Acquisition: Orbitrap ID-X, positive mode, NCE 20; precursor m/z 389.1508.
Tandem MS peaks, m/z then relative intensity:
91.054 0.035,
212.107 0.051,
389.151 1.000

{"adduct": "[M+H]+", "neutral_mass": "388.1436", "candidate_formulas": "C14H29ClN2O6S (+0.1 ppm), C24H16N6 (-0.3 ppm), C22H25ClO4 (-1.6 ppm), C17H34Cl2OS2 (+1.8 ppm), C19H26ClFO5 (-4.5 ppm); 64 CHNOPSFCl formulas within 5 ppm", "formula": "C24H16N6", "smiles": "c1cc(-c2nc3ccc(-c4ccc5nc(-c6ccncc6)[nH]c5c4)cc3[nH]2)ccn1", "name": "Ridinilazole"}
